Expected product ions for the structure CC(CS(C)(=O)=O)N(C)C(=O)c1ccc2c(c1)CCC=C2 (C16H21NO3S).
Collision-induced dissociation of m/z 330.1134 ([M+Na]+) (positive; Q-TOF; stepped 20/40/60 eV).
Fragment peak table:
128.0631/13.1 129.0707/11.1 154.0628/12.5[C9H9NNa+] 157.0659/16.7 228.1400/100.0[C15H18NO+] 330.1132/64.1[C16H21NNaO3S+]
CCS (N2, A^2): 233.2
